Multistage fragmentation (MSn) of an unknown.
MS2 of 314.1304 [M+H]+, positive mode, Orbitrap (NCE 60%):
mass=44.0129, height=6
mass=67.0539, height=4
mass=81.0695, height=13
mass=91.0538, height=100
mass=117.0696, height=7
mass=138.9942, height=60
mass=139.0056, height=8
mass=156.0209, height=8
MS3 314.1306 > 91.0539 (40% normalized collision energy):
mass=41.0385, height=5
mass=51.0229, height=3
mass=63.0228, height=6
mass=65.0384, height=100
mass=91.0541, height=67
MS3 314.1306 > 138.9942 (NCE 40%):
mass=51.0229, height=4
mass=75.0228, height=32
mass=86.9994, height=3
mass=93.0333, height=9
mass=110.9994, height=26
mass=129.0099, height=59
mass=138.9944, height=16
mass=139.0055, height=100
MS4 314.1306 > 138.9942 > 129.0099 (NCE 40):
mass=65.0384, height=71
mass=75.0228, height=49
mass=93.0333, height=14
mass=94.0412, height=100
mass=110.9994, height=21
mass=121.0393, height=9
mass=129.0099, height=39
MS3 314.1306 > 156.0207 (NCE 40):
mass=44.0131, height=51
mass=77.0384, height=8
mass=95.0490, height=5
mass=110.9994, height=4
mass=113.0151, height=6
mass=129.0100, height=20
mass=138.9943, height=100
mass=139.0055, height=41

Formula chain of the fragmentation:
C19H21ClNO+ -(C12H14ClNO)-> C7H7+
C19H21ClNO+ -(C12H17N)-> C7H4ClO+
C19H21ClNO+ -(C12H14)-> C7H7ClNO+
Formula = C19H20ClNO
Smiles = O=C(NCC1(c2ccccc2)CCCC1)c1ccc(Cl)cc1
